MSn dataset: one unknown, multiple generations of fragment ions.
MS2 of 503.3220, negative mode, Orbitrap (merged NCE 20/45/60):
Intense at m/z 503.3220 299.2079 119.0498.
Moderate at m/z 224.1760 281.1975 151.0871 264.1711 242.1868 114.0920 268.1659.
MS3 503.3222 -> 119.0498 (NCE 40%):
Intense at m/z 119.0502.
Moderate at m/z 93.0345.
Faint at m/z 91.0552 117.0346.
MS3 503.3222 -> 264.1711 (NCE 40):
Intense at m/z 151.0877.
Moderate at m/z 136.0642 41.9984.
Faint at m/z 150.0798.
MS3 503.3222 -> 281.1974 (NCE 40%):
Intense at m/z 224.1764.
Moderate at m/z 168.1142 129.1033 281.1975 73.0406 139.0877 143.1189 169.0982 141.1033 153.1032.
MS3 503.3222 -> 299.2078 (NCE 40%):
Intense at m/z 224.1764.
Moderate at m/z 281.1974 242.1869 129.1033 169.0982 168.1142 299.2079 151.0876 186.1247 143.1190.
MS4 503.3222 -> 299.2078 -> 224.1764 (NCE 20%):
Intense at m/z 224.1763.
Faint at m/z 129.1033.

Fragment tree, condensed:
C27H43N4O5- -(C19H36N4O4)-> C8H7O-
C27H43N4O5- -(C13H21NO3)-> C14H22N3O2-
C27H43N4O5- -(C13H18O3)-> C14H25N4O2-
C27H43N4O5- -(C13H16O2)-> C14H27N4O3- -(C2H5NO2)-> C12H22N3O-
ADDUCT: [M-H]-
FORMULA: C27H44N4O5
NAME: dihexa
SMILES: CCCCCC(=O)NC(Cc1ccc(O)cc1)C(=O)NC(C(=O)NCCCCCC(N)=O)C(C)CC
